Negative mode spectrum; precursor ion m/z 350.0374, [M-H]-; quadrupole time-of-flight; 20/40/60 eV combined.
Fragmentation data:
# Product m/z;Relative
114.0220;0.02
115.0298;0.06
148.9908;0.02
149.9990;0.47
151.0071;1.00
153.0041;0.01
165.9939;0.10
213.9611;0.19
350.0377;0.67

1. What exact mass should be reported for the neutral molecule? 351.0444
2. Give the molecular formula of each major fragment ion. 213.9611 C7H3ClN2O2S-; 151.0071 C7H4ClN2-; 115.0298 C7H3N2-
3. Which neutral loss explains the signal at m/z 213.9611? C8H10NO
4. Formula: C15H14ClN3O3S
5. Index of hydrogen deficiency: 10
6. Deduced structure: COCc1cccc(NS(=O)(=O)c2c[nH]c3ncc(Cl)cc23)c1
7. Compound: 5-chloro-N-[3-(methoxymethyl)phenyl]-1H-pyrrolo[2,3-b]pyridine-3-sulfonamide
